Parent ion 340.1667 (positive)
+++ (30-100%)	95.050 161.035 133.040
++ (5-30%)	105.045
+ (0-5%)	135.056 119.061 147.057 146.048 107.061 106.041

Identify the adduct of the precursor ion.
[M+H]+
Based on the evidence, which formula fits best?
C19H21N3O3
What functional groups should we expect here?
amide; benzene ring; furan; imidazole
Putative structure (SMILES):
Cc1ccc(CN(C)C(=O)c2ccc3c(c2)[nH]c(=O)n3CC2CC2)o1
Instrument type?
Bruker timsTOF Pro 2
Energy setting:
60 eV
Collision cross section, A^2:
187.9
